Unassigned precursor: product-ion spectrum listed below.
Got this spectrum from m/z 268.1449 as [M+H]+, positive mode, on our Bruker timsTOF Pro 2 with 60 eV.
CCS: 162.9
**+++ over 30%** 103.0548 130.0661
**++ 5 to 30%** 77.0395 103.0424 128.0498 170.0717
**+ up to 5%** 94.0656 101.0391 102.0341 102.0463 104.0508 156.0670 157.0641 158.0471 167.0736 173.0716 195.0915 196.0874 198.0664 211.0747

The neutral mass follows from [M+H]+ as 268.1449 - 1.0073 = 267.1376 Da.
formula_candidates=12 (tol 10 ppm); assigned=C16H17N3O; error=+1.7 ppm; rdbe=10
How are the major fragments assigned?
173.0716 C10H9N2O+, loss of C6H9N
170.0717 C10H8N3+, loss of C6H10O
103.0548 C8H7+, loss of C8H11N3O
94.0656 C6H8N+, loss of C10H10N2O
77.0395 C6H5+, loss of C10H13N3O; phenyl
Final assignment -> 1-[3-(2-ethylphenyl)-1,2,4-oxadiazol-5-yl]cyclopentane-1-carbonitrile, C16H17N3O, CCc1ccccc1-c1noc(C2(C#N)CCCC2)n1
